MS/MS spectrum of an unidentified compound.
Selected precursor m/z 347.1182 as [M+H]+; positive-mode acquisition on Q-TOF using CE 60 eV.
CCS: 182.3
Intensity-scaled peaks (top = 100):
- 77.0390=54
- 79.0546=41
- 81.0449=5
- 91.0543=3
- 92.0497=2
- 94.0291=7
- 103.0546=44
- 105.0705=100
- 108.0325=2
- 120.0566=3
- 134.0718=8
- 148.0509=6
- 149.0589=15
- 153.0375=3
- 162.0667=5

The [M+H]+ assignment implies a neutral mass of 347.1182 - 1.0073 = 346.1109 Da.
A 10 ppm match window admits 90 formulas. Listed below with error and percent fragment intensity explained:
C11H13F3N8O2 -1.3 ppm, 100%
C16H15F5N2O +1.4 ppm, 100%
C16H18N4O3S +2.8 ppm, 100%
C12H18N4O8 -4.4 ppm, 100%
Tie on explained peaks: C16H18N4O3S vs C12H18N4O8. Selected C16H18N4O3S at +2.8 ppm, RDBE 10.
Consistent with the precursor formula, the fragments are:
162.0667 C8H8N3O+, loss of C8H11NO2S
153.0375 C8H9OS+, loss of C8H10N4O2
148.0509 C7H6N3O+, loss of C9H13NO2S
134.0718 C7H8N3+, loss of C9H11NO3S
105.0705 C8H9+, loss of C8H10N4O3S
103.0546 C8H7+, loss of C8H12N4O3S
91.0543 C7H7+, loss of C9H12N4O3S
81.0449 C4H5N2+, loss of C12H14N2O3S
77.0390 C6H5+, loss of C10H14N4O3S; phenyl
We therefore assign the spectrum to Cc1ccc(S(=O)(=O)NCCc2nnc(-c3ccco3)[nH]2)cc1C, a compound of formula C16H18N4O3S.
